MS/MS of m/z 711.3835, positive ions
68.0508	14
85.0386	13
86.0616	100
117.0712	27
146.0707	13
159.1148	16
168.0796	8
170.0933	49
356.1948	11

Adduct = [2M+H]+
Formula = C20H25N3O3
Fragments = 170.0933 C7H12N3O2+, 168.0796 C12H10N+, 146.0707 C8H8N3+, 117.0712 C9H9+, 86.0616 C4H8NO+, 85.0386 C3H5N2O+, 68.0508 C4H6N+
Smiles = Cc1nnc(C2CC(O)CN2C(=O)CC=Cc2ccc(C(C)C)cc2)o1
Instrument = Bruker timsTOF Pro 2
Collision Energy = 60 eV
Ccs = 264.4
